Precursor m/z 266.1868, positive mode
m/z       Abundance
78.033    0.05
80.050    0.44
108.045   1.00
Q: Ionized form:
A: [M+H]+
Q: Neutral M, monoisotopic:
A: 265.1790
Q: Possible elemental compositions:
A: C7H23N9S (-0.7 ppm), C14H23N3O2 (+1.9 ppm), C9H24ClN7 (+5.1 ppm); 7 CHNOPSFCl formulas within 10 ppm
Q: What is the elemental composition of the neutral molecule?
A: C14H23N3O2
Q: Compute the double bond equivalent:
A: 5
Q: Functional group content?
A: amide; alcohol; tertiary amine; piperazine
Q: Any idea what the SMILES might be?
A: CCC(O)CN1CCN(C(=O)c2cccn2C)CC1
Q: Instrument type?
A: Bruker timsTOF Pro 2
Q: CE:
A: 60 eV
Q: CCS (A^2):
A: 165.4
